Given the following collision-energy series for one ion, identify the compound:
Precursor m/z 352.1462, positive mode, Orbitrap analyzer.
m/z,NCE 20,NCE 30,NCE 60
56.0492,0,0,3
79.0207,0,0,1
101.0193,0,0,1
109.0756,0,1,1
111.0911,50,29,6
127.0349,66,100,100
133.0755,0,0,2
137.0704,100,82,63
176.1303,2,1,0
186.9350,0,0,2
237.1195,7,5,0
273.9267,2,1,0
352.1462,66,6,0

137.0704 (C7H9N2O+) dominates at low energy and 127.0349 (C7H5F2+) at high energy.
ADDUCT: [M+H]+
FRAGMENTS: 137.0704 C7H9N2O+, 127.0349 C7H5F2+, 111.0911 C6H11N2+
FORMULA: C17H19F2N3O3
SMILES: C(CN(Cc1ccc(F)c(F)c1)C(=O)c1c(C)nn(C)c1C)C(=O)O
